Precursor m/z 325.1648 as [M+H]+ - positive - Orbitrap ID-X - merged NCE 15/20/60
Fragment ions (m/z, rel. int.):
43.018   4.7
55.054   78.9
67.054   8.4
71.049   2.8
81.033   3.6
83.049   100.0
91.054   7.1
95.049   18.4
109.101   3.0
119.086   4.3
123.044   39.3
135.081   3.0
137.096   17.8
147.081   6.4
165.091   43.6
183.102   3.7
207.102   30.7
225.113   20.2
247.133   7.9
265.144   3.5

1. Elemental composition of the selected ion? C17H25O6+
2. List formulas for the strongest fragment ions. 225.113 C12H17O4+, 207.102 C12H15O3+, 165.091 C10H13O2+, 137.096 C9H13O+, 123.044 C7H7O2+, 95.049 C6H7O+, 83.049 C5H7O+, 55.054 C4H7+
3. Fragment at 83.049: C5H7O+
4. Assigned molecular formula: C17H24O6
5. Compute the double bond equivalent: 6
6. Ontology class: Monoterpenoids
7. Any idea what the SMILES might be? CC=C(C)C(=O)OC1C=C(CO)C(=O)C(OC(C)=O)C1C(C)C
